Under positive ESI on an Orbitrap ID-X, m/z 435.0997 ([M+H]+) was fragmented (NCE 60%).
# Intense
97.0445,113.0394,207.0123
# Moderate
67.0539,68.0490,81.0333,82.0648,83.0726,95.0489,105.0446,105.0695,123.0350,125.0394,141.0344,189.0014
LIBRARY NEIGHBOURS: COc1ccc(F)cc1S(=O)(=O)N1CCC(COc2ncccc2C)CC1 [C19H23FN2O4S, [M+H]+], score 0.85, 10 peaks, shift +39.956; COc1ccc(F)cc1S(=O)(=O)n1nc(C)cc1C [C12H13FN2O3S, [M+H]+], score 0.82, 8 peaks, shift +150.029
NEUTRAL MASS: 434.0923
CANDIDATE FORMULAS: C18H18F4N2O4S (+0.2 ppm), C16H20F6N2OS2 (+0.7 ppm), C15H22N4O7S2 (-1.3 ppm), C16H20F5O6P (+1.5 ppm); 158 CHNOPSFCl formulas within 5 ppm
FORMULA: C18H18F4N2O4S
SMILES: COc1ccc(F)cc1S(=O)(=O)N1CCC(COc2cccc(C(F)(F)F)n2)C1
